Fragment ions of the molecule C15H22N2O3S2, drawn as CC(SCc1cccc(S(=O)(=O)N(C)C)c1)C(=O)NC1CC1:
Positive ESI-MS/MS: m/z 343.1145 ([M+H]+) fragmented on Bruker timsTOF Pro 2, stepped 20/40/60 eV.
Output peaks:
MAJOR (> 30 %): 91.055; 155.017; 198.059; 258.063. MODERATE (5–30 %): 115.055; 134.019; 149.043; 343.116. MINOR (≤ 5 %): 90.047; 116.062; 150.092; 255.117; 286.058.
